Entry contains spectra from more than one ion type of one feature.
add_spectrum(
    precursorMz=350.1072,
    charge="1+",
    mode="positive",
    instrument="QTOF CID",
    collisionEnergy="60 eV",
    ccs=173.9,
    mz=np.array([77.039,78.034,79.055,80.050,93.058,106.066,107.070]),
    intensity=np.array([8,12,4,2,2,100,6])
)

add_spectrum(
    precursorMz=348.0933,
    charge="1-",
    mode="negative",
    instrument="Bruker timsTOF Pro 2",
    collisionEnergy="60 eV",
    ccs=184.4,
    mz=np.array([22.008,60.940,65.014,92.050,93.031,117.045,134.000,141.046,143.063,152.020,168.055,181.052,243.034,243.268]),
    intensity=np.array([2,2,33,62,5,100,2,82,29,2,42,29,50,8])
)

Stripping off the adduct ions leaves 349.0999 from 350.1072 as [M+H]+; 349.1006 from 348.0933 as [M-H]-.
FORMULA	C18H15N5OS
FRAGMENTS	from the [M-H]- precursor, 243.034 C11H7N4OS-; 181.052 C10H5N4-; 92.050 C6H6N-
NAME	1-phenyl-6-{[2-(pyridin-3-yl)ethyl]sulfanyl}-1H,4H,5H-pyrazolo[3,4-d]pyrimidin-4-one
SMILES	O=c1[nH]c(SCCc2cccnc2)nc2c1cnn2-c1ccccc1
